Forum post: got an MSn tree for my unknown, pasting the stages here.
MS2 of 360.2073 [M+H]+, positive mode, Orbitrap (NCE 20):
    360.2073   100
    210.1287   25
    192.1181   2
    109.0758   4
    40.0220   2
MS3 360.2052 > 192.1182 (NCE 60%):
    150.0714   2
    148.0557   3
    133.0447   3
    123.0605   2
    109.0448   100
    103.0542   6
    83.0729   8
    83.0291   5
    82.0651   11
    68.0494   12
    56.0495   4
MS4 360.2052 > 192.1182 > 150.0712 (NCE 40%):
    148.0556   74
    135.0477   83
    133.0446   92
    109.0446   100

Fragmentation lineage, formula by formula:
C20H27FN3O2+ -(C8H12N2O2)-> C12H15FN+ -(C3H6)-> C9H9FN+
1. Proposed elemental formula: C20H26FN3O2
2. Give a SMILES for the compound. OCC1(Cc2ccc(F)cc2)CCN(C(=O)CCc2c(C)n[nH]c2C)C1
